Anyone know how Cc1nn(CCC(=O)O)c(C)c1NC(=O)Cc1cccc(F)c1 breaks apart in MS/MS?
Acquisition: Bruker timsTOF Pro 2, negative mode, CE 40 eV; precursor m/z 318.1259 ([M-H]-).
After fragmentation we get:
109.047	100
136.051	91
135.025	85
246.106	65
110.073	43
95.049	6
CCS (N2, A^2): 170.0
